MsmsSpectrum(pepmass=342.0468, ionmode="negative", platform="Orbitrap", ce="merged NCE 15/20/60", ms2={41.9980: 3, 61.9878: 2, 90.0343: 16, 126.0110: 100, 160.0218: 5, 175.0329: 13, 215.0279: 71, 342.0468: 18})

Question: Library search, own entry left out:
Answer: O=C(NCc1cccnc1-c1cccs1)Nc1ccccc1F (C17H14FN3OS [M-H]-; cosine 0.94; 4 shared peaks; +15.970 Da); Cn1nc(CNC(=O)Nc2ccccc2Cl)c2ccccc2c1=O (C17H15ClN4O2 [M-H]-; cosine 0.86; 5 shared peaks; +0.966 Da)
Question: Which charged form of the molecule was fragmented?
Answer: [M-H]-
Question: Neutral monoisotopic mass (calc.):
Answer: 343.0546
Question: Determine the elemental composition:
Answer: C17H14ClN3OS
Question: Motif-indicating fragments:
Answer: 41.9980 = cyanate
Question: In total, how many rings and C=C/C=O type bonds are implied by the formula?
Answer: 12
Question: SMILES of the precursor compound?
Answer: c1cnc(-c2cccs2)cc1CNC(=O)Nc1ccccc1Cl
